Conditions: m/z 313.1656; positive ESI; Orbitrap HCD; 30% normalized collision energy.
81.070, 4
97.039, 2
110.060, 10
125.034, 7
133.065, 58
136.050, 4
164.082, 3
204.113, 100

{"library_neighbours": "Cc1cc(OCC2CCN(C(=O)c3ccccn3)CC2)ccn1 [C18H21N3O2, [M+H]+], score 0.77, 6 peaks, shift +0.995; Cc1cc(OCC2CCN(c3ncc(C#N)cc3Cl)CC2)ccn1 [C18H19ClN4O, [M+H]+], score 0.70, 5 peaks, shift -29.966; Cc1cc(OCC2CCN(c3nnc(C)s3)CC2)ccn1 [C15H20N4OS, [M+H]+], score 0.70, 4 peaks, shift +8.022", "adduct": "[M+H]+", "formula": "C17H20N4O2", "smiles": "Cc1cnccc1OCC1CCN(C(=O)c2cnccn2)CC1"}
